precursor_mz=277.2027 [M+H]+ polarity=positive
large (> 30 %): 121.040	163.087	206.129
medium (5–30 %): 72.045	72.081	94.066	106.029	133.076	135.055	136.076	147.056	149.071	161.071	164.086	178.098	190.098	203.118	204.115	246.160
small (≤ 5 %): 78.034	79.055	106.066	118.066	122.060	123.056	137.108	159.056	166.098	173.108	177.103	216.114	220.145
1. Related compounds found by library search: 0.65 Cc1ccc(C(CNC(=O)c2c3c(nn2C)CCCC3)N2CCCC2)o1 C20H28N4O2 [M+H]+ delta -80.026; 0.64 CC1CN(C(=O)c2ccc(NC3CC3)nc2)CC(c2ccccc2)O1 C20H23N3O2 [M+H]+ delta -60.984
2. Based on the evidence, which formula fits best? C15H24N4O
3. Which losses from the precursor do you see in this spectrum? CH5N (methylamine) to 246.160
4. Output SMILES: CC1CN(c2ccc(C(=O)N(C)C)cn2)CC(C)N1C
5. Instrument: Bruker timsTOF Pro 2
6. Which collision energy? 40 eV
7. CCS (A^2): 171.8
